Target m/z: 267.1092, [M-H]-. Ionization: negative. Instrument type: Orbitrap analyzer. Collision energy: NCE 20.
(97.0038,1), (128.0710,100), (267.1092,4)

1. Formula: C11H16N4O4
2. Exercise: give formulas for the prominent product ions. 128.0710 C6H10NO2-
3. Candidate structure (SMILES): Cc1noc(CNC(=O)N2CCCC(C(=O)O)C2)n1
